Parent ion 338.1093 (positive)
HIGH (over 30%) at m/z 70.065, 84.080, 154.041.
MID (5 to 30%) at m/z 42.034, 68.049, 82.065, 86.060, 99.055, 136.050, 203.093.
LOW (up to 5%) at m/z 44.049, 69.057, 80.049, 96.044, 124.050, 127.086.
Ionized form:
[M+H]+
Neutral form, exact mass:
337.1020
Candidate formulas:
C11H17F2N5O3S (0.0 ppm), C12H23Cl2F2NO3 (-0.8 ppm), C14H16FN5O2S (+3.4 ppm), C15H25Cl2NOS (-4.1 ppm), C14H11N9O2 (-4.6 ppm); 36 CHNOPSFCl formulas within 5 ppm
Elemental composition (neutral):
C11H17F2N5O3S
Interpreted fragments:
203.093 C10H11N4O+, 154.041 C6H5FN3O+, 136.050 C6H6N3O+, 99.055 C4H7N2O+, 82.065 C5H8N+, 70.065 C4H8N+, 68.049 C4H6N+, 42.034 C2H4N+
The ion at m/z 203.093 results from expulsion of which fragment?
CH7F2NO2S
Motif-indicating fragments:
70.065 = pyrrolinium (proline/pyrrolidine immonium)
Structure, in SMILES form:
c1(NC(=O)N2CCC(S(=O)(=O)NC)C2)cnn(C)c1C(F)F
Record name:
N-[5-(difluoromethyl)-1-methyl-1H-pyrazol-4-yl]-3-(methylsulfamoyl)pyrrolidine-1-carboxamide
Which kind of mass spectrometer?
Orbitrap ID-X
CE:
60% (normalized)
